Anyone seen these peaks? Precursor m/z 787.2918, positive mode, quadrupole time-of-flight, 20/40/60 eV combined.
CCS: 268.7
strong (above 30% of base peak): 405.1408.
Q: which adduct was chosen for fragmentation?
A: [2M+Na]+
Q: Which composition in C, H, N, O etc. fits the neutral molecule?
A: C19H21F3N2O3
